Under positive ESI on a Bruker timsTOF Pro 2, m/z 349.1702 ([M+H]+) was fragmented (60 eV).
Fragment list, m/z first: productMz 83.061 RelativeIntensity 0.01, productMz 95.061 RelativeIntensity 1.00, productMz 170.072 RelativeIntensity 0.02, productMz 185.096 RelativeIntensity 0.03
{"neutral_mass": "348.1620", "precursor_ion": "C17H25N4O2S+", "fragments": "95.061 C5H7N2+", "formula": "C17H24N4O2S", "rdbe": "8", "groups": "aniline nitrogen, sulfonamide, benzene ring, piperidine, imidazole", "smiles": "Cc1ccc(S(=O)(=O)N2CCCCC2)cc1NCc1nccn1C"}
